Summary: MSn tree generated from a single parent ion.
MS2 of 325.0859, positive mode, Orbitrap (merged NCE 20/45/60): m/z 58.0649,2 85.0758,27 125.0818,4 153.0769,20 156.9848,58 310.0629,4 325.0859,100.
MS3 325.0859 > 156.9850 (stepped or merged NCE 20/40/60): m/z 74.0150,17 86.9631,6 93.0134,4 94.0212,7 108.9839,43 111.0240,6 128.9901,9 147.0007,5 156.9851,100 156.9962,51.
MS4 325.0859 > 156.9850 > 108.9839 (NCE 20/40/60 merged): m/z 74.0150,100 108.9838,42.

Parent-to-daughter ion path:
C14H15ClFN4O2+ -(C7H12N4O)-> C7H3ClFO+ -(CHFO)-> C6H2Cl+
What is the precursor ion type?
[M+H]+
What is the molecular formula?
C14H14ClFN4O2
Inferred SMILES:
COc1ncc(NC(=O)c2ccc(F)cc2Cl)c(N(C)C)n1
